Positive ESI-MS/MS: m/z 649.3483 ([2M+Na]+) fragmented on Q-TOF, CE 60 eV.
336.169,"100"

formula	C18H23N3O2
fragments	336.169 C18H23N3NaO2+
